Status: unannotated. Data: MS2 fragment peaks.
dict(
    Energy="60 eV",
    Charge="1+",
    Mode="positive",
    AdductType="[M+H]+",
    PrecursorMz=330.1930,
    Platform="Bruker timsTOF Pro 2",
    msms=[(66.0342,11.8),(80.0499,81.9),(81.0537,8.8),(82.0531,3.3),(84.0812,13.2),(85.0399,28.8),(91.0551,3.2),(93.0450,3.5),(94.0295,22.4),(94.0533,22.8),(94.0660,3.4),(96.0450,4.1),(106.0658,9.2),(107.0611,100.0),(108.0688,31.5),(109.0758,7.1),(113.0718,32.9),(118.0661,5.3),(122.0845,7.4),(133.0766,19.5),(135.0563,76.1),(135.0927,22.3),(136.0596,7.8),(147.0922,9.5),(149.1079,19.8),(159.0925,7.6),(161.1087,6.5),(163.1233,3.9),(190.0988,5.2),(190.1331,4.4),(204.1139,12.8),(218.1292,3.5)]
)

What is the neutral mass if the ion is [M+H]+? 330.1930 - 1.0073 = 329.1857 Da.
Candidate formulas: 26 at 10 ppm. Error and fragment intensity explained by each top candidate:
C17H23N5O2 +1.7 ppm, 95%
C14H24FN5O3 -1.8 ppm, 93%
C15H28N3O3P -3.4 ppm, 91%
Preferred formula C17H23N5O2 -- +1.7 ppm, RDBE 9, strongest fragment support.
Can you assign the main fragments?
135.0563 C7H7N2O+, loss of C10H17N3O
113.0718 C5H9N2O+, loss of C12H15N3O
108.0688 C6H8N2+, loss of C11H16N3O2
107.0611 C6H7N2+, loss of C11H17N3O2
80.0499 C5H6N+, loss of C12H18N4O2
Substructures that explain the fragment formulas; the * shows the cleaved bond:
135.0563 *C(=O)c1cnc(C)nc1C
113.0718 *Oc1cnn(CC)c1
108.0688 *c1cnc(C)nc1C
107.0611 *c1cnc(C)nc1C
These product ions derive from CCn1cc(OC2CCCC2NC(=O)c2cnc(C)nc2C)cn1, molecular formula C17H23N5O2.
